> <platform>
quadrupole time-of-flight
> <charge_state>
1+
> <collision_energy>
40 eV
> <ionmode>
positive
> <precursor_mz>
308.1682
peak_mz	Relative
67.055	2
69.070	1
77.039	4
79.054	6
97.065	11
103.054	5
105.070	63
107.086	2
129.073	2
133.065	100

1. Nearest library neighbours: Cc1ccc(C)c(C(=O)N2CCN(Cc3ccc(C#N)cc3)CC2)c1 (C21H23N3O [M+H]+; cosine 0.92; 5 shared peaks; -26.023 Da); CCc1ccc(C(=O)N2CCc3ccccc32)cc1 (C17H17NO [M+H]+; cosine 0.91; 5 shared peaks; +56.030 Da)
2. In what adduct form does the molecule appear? [M+H]+
3. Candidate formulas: C17H25NO2S (+1.1 ppm), C12H20F3N5O (-3.5 ppm), C13H21N7S (+9.8 ppm); 19 CHNOPSFCl formulas within 10 ppm
4. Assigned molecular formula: C17H25NO2S
5. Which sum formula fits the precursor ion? C17H26NO2S+
6. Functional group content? amide, thioether, benzene ring
7. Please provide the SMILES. CCSC1(CNC(=O)c2c(C)cccc2C)CCOCC1
